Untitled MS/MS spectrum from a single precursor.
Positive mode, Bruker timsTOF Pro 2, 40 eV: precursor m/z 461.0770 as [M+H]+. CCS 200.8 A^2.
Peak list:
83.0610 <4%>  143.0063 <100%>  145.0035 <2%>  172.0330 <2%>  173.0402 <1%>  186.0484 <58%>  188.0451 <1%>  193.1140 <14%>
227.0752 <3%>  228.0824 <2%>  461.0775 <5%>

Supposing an [M+H]+ ion, M works out to 461.0770 - 1.0073 = 460.0697 Da.
434 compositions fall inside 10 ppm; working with C19H22ClFN2O4S2 (+0.8 ppm; RDBE 9).
Candidate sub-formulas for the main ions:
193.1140 C11H14FN2+, loss of C8H9ClO4S2
186.0484 C9H10ClFN+, loss of C10H13NO4S2
143.0063 C7H5ClF+, loss of C12H18N2O4S2
83.0610 C4H7N2+, loss of C15H16ClFO4S2
Fragment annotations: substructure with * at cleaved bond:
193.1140 *c1cccc(F)c1CN1CCN(*)CC1
143.0063 *Cc1c(F)cccc1Cl
83.0610 *N1CCN(*)CC1
Taken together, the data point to Cc1ccc(S(C)(=O)=O)cc1S(=O)(=O)N1CCN(Cc2c(F)cccc2Cl)CC1 (C19H22ClFN2O4S2).
